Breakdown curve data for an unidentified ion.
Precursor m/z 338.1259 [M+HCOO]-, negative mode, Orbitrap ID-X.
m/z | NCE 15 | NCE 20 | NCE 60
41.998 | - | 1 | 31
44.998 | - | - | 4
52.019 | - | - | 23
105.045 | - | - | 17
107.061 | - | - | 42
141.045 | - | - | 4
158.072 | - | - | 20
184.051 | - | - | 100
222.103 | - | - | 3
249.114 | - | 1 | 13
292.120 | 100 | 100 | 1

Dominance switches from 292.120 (C16H14N5O-) to 184.051 (C10H6N3O-) across the collision energy range.
Best-fit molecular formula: C16H15N5O. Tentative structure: O=C(Nc1cccc(-c2ccn[nH]2)c1)c1n[nH]c2c1CCC2.
